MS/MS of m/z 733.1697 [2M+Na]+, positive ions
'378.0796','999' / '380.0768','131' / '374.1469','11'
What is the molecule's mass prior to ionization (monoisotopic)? 355.0899
Elemental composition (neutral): C16H16ClF2N3O2
Instrument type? Bruker timsTOF Pro 2
Which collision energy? stepped 20/40/60 eV
CCS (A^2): 260.8
